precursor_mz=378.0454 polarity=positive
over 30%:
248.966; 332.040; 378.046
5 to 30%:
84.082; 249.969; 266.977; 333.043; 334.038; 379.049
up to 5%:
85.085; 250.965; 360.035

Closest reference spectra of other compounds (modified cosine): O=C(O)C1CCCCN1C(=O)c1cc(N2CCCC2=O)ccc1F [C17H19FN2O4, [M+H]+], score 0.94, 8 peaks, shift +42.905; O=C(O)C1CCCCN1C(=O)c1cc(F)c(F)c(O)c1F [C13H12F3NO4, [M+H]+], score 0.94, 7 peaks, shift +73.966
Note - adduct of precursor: [M+H]+
Which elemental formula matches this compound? C16H16BrN3O3
Which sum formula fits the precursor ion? C16H17BrN3O3+
Can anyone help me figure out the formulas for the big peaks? 360.035 C16H15BrN3O2+; 332.040 C15H15BrN3O+; 248.966 C10H6BrN2O+; 84.082 C5H10N+
What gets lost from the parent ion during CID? H2O (water) to 360.035; CH2O2 (formic acid (or H2O + CO)) to 332.040
2D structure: O=C(O)C1CCCCN1C(=O)c1cn(-c2ccc(Br)cc2)cn1
MS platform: Bruker timsTOF Pro 2
Energy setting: 20 eV
Collision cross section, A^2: 185.3
